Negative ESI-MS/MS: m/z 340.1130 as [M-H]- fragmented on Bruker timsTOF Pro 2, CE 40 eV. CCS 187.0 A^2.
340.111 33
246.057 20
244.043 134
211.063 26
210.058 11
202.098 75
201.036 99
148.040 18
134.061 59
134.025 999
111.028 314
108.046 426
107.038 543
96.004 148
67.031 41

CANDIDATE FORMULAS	C18H19N3O2S (+1.4 ppm), C11H16FN9OS (+5.9 ppm), C10H18ClF2N7O2 (+7.1 ppm); 64 CHNOPSFCl formulas within 10 ppm
FORMULA	C18H19N3O2S
PRECURSOR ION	C18H18N3O2S-
SMILES	O=C(CCc1ccsc1)Nc1cccc(OCCn2ccnc2)c1
